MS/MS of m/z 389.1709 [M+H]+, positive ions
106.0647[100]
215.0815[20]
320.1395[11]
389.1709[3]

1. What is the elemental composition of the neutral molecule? C21H20N6O2
2. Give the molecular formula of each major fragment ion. 320.1395 C19H18N3O2+, 215.0815 C12H11N2O2+, 106.0647 C7H8N+
3. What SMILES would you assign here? O=C(CCCc1nc(=O)c2ccccc2[nH]1)Nc1ccc(Cn2cncn2)cc1
4. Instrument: Orbitrap ID-X
5. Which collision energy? 20% (normalized)
